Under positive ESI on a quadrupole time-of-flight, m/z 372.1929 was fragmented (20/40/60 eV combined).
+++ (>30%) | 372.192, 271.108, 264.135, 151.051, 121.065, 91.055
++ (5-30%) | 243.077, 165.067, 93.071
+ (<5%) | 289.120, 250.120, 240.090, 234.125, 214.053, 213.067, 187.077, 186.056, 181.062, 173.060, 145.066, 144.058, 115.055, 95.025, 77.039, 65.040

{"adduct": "[M+H]+", "fragments": "271.108 C15H15N2O3+; 264.135 C13H18N3O3+; 151.051 C7H7N2O2+; 121.065 C8H9O+; 91.055 C7H7+", "diagnostic_ions": "91.055 = benzyl/tropylium, 77.039 = phenyl", "formula": "C20H25N3O4", "name": "4-[(2-methoxyphenyl)methoxy]-1-{5H,6H,7H-pyrazolo[3,2-b][1,3]oxazine-2-carbonyl}piperidine", "smiles": "COc1ccccc1COC1CCN(C(=O)c2cc3n(n2)CCCO3)CC1"}
